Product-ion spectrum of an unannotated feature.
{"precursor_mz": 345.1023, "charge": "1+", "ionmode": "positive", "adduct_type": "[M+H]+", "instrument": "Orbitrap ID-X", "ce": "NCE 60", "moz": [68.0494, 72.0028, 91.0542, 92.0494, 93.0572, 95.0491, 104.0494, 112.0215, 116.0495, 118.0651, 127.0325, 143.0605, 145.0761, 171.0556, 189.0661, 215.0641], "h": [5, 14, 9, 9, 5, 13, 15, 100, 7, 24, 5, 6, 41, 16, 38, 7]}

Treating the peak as [M+H]+ leaves a neutral of 345.1023 - 1.0073 = 344.0950 Da.
At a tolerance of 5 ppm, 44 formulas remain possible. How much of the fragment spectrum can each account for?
C13H17FN4O4S -1.3 ppm, 100%
C16H16N4O3S +2.1 ppm, 100%
C14H21N2O4PS -2.7 ppm, 100%
C11H17ClN8OS +4.6 ppm, 98%
Tie-break: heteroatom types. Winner C16H16N4O3S (+2.1 ppm, RDBE 11); runner-up C13H17FN4O4S needs more element kinds.
Working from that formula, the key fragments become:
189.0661 C10H9N2O2+, loss of C6H8N2OS
171.0556 C10H7N2O+, loss of C6H10N2O2S
145.0761 C9H9N2+, loss of C7H8N2O3S
118.0651 C8H8N+, loss of C8H9N3O3S
112.0215 C5H6NS+, loss of C11H11N3O3
104.0494 C7H6N+, loss of C9H11N3O3S
92.0494 C6H6N+, loss of C10H11N3O3S
Observed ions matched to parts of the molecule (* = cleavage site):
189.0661 *C1CC(C(=O)O)=NN1c1ccccc1
145.0761 *C1=NN(c2ccccc2)C(*)C1
112.0215 *Cc1nc(C)cs1
92.0494 *N(*)c1ccccc1
Best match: 5-{[(4-methyl-1,3-thiazol-2-yl)methyl]carbamoyl}-1-phenyl-4,5-dihydro-1H-pyrazole-3-carboxylic acid (C16H16N4O3S), SMILES Cc1csc(CNC(=O)C2CC(C(=O)O)=NN2c2ccccc2)n1
